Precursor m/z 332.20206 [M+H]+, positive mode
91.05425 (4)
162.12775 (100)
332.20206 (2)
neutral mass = 331.1936
formula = C23H25NO
fragments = 162.12775 C11H16N+, 91.05425 C7H7+
class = Naphthalenes
smiles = CC(C)N(CCC(=O)c1ccc2ccccc2c1)Cc1ccccc1
instrument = Orbitrap ID-X
collision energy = NCE 20
